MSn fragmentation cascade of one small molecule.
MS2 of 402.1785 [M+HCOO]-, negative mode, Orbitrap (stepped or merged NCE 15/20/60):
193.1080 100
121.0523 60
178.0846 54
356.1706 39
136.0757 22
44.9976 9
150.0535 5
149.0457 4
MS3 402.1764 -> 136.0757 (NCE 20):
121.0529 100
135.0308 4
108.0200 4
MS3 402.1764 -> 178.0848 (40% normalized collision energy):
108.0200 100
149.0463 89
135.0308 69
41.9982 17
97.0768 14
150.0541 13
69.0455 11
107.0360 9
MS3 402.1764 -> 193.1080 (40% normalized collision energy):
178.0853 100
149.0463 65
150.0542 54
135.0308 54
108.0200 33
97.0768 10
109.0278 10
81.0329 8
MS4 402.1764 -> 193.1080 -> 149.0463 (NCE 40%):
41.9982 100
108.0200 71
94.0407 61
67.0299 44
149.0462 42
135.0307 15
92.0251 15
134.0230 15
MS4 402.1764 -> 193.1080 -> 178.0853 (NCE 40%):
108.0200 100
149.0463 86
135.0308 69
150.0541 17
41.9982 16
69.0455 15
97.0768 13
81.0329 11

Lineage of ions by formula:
C19H24N5O5- -(C13H16NO5)-> C6H8N4-
Proposed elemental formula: C18H23N5O3. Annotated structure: COc1ccc(NC(=O)Nc2cnc(OC)nc2N2CCCC2)c(C)c1.
